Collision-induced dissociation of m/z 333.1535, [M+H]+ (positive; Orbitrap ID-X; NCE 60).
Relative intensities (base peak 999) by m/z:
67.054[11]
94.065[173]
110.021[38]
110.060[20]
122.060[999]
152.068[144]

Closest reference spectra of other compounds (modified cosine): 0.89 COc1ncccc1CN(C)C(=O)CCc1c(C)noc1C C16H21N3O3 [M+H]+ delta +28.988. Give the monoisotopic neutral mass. 332.1460. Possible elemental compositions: C14H19F3N4O2 (+0.6 ppm), C16H23ClF2N2O (-1.4 ppm), C10H21N8O3P (-3.6 ppm); 26 CHNOPSFCl formulas within 5 ppm. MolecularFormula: C14H19F3N4O2. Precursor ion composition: C14H20F3N4O2+. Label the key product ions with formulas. 152.068 C6H9F3N+, 122.060 C7H8NO+, 94.065 C6H8N+. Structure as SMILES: Cc1c[nH]c(=O)c(CNC(=O)NC2CCN(CC(F)(F)F)C2)c1.
